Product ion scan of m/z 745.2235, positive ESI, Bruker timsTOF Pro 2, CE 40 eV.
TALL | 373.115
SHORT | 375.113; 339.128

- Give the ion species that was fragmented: [2M+H]+
- If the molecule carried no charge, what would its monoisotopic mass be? 372.1079
- Molecular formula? C18H20N4OS2
- What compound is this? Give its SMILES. CC1CCc2c(sc3nc(SCc4ccn(C)c(=O)c4)nc(N)c23)C1
